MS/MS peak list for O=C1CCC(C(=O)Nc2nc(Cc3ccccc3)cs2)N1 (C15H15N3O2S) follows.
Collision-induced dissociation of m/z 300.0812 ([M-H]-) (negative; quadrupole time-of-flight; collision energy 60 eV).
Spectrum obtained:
mz,intensity,formula
65.0149,7,C3HN2-
70.9863,2,
82.0314,3,C4H4NO-
97.9948,100,C3H2N2S-
116.0486,2,
146.0192,8,
152.0468,17,
